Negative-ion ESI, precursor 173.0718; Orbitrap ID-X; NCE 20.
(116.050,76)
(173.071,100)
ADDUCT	[M-H]-
FORMULA	C10H10N2O
RDBE	7
GROUPS	amide; benzene ring; indole
SMILES	CNC(=O)c1cc2ccccc2[nH]1
NAME	N-methyl-1H-indole-2-carboxamide
